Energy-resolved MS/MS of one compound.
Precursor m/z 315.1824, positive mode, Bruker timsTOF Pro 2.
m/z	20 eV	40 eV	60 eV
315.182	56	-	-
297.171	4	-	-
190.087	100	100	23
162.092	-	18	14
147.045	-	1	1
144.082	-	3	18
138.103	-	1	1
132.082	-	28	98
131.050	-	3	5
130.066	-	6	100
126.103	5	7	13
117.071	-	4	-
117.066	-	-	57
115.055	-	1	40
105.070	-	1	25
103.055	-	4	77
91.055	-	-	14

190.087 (C11H12NO2+) dominates at low energy and 130.066 (C9H8N+) at high energy.
Adduct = [M+H]+
Fragments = 190.087 C11H12NO2+, 162.092 C10H12NO+, 144.082 C10H10N+, 132.082 C9H10N+, 130.066 C9H8N+, 126.103 C6H12N3+, 115.055 C9H7+, 105.070 C8H9+
Formula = C17H22N4O2
Smiles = CC(C)c1nnc(CN2Cc3ccccc3C(C(=O)O)C2)n1C
